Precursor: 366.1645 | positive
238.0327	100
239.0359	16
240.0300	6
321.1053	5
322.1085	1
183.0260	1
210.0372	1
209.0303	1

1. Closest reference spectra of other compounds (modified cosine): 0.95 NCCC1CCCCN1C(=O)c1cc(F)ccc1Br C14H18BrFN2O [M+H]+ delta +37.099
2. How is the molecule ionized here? [M+H]+
3. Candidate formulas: C16H18F3N7 (-1.0 ppm), C20H28ClNOS (-2.2 ppm), C21H23N3OS (+2.8 ppm), C20H25ClFNO2 (+3.9 ppm), C12H24ClF4N5O (-9.1 ppm); 68 CHNOPSFCl formulas within 10 ppm
4. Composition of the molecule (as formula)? C21H23N3OS
5. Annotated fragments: 321.1053 C19H17N2OS+, 238.0327 C14H8NOS+
6. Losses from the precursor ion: C2H7N (dimethylamine or ethylamine) to 321.1053
7. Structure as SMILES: CN(C)C1CCCN(C(=O)c2ccccc2Sc2ccccc2C#N)C1
8. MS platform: Bruker timsTOF Pro 2
9. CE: 40 eV
10. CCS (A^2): 180.9
